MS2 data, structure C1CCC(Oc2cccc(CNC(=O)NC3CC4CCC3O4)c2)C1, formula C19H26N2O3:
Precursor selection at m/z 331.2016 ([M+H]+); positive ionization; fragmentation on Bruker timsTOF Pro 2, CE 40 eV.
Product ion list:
above 30% of base peak:
114.0916 [C6H12NO+], 107.0494 [C7H7O+], 97.0652 [C6H9O+], 79.0546 [C6H7+]
5-30%:
175.1124 [C12H15O+], 96.0812 [C6H10N+], 77.0388 [C6H5+]
below 5%:
72.0446 [C3H6NO+]
Ion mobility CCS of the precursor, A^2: 184.4
